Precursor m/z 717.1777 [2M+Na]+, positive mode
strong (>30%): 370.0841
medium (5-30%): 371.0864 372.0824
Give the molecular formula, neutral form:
C16H17N3O4S
Instrument:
Bruker timsTOF Pro 2
Energy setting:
40 eV
Collision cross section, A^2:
250.9
